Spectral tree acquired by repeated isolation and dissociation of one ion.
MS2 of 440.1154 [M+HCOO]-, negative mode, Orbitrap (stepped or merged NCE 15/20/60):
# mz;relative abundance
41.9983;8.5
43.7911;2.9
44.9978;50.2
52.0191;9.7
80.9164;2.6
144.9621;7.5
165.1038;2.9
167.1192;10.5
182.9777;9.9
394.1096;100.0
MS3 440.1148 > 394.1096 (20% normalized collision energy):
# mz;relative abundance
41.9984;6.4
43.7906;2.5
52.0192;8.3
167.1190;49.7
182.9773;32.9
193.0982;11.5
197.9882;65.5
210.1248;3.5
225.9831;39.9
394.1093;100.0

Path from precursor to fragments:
C20H24Cl2N3O4- -(CH2O2)-> C19H22Cl2N3O2-
formula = C19H23Cl2N3O2
smiles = O=C1CC(C2CCCCN2C(=O)NC2CCc3c2ccc(Cl)c3Cl)CN1
